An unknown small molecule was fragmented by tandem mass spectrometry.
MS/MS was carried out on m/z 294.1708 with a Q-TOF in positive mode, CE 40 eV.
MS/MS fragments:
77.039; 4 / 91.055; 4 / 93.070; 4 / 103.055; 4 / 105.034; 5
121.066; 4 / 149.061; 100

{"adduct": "[M+H]+", "formula": "C16H23NO4", "groups": "methoxy; tertiary amine; benzene ring; pyrrolidine", "smiles": "COCC1CC(OC)CN1Cc1cccc2c1OCCO2", "name": "(2S,4R)-1-[(2,3-dihydro-1,4-benzodioxin-5-yl)methyl]-4-methoxy-2-(methoxymethyl)pyrrolidine"}
